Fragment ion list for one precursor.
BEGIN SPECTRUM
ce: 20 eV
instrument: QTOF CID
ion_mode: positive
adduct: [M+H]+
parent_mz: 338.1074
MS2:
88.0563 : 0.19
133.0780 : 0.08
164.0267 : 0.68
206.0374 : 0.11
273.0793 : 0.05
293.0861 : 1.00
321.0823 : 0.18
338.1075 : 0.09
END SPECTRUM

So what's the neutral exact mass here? 337.0993. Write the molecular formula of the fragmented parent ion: C16H18ClFN3O2+. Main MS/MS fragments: 293.0861 C15H15ClFN2O+, 164.0267 C9H7ClN+, 88.0563 C4H7FN+. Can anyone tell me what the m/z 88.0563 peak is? C4H7FN+. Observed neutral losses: CH3NO (formamide (or NH3 + CO)) to 293.0861. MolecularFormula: C16H17ClFN3O2. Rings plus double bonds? 9. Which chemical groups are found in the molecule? amide; benzene ring; indole; pyrrolidine; aryl chloride. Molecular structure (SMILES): NC(=O)C1CC(F)CN1C(=O)CCn1ccc2cc(Cl)ccc21. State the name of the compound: (2S,4R)-1-[3-(5-chloro-1H-indol-1-yl)propanoyl]-4-fluoropyrrolidine-2-carboxamide.
